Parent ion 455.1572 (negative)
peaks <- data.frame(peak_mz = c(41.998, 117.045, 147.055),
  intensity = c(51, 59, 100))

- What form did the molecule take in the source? [M+HCOO]-
- Formulas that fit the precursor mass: C21H22N4O5 (-0.1 ppm), C14H28ClN6O4P (-2.0 ppm), C14H19F5N8O (-2.9 ppm), C22H23FN4OS (+3.3 ppm), C21H25ClF2N2O2 (+4.2 ppm); 73 CHNOPSFCl formulas within 5 ppm
- Molecular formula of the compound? C21H22N4O5
- Which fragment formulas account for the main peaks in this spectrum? 41.998 CNO-
- Putative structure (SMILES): C(=O)(CCCNC(=O)N1CC(=O)Nc2ccccc21)NCc1ccc2c(c1)OCO2
- Instrument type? Orbitrap ID-X
- CE: NCE 60%
